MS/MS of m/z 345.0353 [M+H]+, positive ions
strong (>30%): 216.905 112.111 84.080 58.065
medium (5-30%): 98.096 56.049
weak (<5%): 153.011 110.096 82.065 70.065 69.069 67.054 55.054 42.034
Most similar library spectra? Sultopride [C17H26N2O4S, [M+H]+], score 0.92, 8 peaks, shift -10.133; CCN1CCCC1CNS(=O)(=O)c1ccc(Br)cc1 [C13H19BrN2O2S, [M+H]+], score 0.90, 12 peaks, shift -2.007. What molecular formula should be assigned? C14H18BrClN2O. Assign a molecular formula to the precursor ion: C14H19BrClN2O+. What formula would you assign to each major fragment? 216.905 C7H3BrClO+, 112.111 C7H14N+, 84.080 C5H10N+. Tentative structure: CCN1CCCC1CNC(=O)c1cc(Br)ccc1Cl. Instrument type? Orbitrap ID-X. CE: NCE 60.
